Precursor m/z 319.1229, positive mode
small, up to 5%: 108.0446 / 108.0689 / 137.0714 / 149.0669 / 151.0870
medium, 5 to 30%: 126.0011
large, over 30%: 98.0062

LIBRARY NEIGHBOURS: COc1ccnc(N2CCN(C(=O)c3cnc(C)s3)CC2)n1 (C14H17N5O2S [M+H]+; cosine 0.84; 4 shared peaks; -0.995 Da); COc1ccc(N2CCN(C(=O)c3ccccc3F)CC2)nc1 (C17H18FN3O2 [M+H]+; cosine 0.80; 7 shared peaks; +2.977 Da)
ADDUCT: [M+H]+
FORMULA: C15H18N4O2S
FRAGMENTS: 126.0011 C5H4NOS+; 108.0446 C6H6NO+; 98.0062 C4H4NS+
RDBE: 9
SMILES: COc1ccnc(N2CCN(C(=O)c3cnc(C)s3)CC2)c1
INSTRUMENT: Bruker timsTOF Pro 2
COLLISION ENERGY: 60 eV
CCS: 172.3
